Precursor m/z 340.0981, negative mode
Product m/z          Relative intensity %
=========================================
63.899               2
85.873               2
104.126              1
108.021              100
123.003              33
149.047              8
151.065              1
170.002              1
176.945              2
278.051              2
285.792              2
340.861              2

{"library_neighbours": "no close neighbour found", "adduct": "[M-H]-", "formula": "C15H15N7OS", "smiles": "CCc1nc(NCCc2nnc3c(=O)[nH]ccn23)c2ccsc2n1", "instrument": "Bruker timsTOF Pro 2", "collision_energy": "60 eV", "ccs": "193.3"}
